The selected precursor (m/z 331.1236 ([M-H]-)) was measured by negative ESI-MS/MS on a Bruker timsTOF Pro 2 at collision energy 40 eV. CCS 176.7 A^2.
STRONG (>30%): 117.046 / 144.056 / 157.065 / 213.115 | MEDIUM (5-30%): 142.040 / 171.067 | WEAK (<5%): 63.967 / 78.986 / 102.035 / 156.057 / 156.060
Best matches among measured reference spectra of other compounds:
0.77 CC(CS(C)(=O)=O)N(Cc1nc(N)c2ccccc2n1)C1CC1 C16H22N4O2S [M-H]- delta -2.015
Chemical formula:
C16H20N4O2S
Exercise: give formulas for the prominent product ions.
213.115 C12H13N4-, 171.067 C9H7N4-, 144.056 C8H6N3-, 142.040 C8H4N3-, 78.986 CH3O2S-
Give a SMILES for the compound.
C=CCN(Cc1nc(N)c2ccccc2n1)C1CCS(=O)(=O)C1
